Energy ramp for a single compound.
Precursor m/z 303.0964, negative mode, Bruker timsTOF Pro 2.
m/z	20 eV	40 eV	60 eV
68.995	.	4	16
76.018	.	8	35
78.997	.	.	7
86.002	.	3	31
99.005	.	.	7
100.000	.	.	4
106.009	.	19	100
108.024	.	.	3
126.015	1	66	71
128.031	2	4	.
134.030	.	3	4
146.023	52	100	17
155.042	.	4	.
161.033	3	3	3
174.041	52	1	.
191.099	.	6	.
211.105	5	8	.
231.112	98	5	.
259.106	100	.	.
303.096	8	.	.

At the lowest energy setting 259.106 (C12H14F3N2O-) is the base peak; at the highest, 106.009 (C6HFN-) is.
Which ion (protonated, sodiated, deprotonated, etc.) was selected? [M-H]-
Molecular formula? C13H15F3N2O3
Best-matching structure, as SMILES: CCC(C)C(NC(=O)c1ccc(C(F)(F)F)cn1)C(=O)O
What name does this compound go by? (2S,3S)-3-methyl-2-{[5-(trifluoromethyl)pyridin-2-yl]formamido}pentanoic acid
